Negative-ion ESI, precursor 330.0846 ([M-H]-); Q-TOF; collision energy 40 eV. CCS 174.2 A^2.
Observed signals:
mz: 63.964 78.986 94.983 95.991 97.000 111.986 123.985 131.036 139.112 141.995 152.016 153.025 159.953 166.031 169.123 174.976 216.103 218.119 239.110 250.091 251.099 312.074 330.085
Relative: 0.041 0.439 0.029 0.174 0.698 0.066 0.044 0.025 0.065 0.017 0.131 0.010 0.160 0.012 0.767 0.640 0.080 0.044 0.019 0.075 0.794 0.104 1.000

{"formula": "C14H21NO4S2", "groups": "amide; thiophene", "smiles": "CS(=O)(=O)c1ccsc1NC(=O)CCCC1CCOCC1"}
